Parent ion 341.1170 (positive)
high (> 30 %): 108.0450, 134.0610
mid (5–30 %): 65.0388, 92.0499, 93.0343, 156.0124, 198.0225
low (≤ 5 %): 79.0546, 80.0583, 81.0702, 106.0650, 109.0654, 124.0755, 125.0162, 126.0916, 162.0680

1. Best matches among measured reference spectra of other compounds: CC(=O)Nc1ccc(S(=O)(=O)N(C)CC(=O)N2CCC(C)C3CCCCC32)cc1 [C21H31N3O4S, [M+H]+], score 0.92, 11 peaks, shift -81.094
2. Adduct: [M+H]+
3. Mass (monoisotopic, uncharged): 340.1093
4. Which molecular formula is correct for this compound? C15H20N2O5S
5. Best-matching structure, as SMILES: CC(=O)Nc1ccc(S(=O)(=O)N2CCCC2CCC(=O)O)cc1
6. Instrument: Bruker timsTOF Pro 2
7. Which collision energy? 40 eV
8. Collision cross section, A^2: 172.3
